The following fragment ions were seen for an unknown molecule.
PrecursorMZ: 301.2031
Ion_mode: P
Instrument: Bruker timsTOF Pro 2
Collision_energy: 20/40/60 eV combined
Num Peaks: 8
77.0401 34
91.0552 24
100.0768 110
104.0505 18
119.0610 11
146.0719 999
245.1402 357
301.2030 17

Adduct [M+H]+ -> M = 301.2031 - 1.0073 = 300.1958 Da
Candidates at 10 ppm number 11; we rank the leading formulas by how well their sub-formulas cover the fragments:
C17H24N4O +2.7 ppm, 100%
C15H29N2O2P -2.8 ppm, 98%
C16H29ClN2O -3.4 ppm, 94%
Equal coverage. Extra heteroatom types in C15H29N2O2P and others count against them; C17H24N4O stands (+2.7 ppm, RDBE 8).
Interpreting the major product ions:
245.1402 C13H17N4O+, loss of butene (C4H8)
146.0719 C8H8N3+, loss of C9H17NO
100.0768 C5H10NO+, loss of C12H15N3
77.0401 C6H5+, loss of C11H20N4O; phenyl
Identification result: 3-(tert-butoxy)-N-[(4-phenyl-4H-1,2,4-triazol-3-yl)methyl]cyclobutan-1-amine (C17H24N4O) with SMILES CC(C)(C)OC1CC(NCc2nncn2-c2ccccc2)C1.
